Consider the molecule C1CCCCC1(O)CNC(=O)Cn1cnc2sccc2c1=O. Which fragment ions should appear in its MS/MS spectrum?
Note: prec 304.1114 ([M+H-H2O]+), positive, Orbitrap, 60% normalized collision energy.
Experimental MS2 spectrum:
135.0012[100] "C6H3N2S+"
165.0119[49] "C7H5N2OS+"
183.0225[35]
95.0855[19] "C7H11+"
67.0542[18] "C5H7+"
153.0118[13] "C6H5N2OS+"
55.0543[6] "C4H7+"
91.0542[4] "C7H7+"
193.0067[4] "C8H5N2O2S+"
93.0699[3] "C7H9+"
62.0184[2]
61.0107[2]
